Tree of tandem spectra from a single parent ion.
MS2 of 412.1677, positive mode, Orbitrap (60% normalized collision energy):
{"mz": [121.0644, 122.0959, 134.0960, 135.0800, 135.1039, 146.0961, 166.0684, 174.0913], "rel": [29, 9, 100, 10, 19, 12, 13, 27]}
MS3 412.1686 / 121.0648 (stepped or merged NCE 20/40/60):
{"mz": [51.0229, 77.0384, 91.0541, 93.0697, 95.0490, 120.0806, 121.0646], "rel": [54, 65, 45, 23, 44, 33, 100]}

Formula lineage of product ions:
C22H26N3O3S+, minus C14H17N3O2S gives C8H9O+
ADDUCT: [M+H]+
FORMULA: C22H25N3O3S
NAME: 2-({5-[(2,6-dimethylphenoxy)methyl]-1,3,4-oxadiazol-2-yl}sulfanyl)-N-(2,4,6-trimethylphenyl)acetamide
SMILES: Cc1cc(C)c(NC(=O)CSc2nnc(COc3c(C)cccc3C)o2)c(C)c1
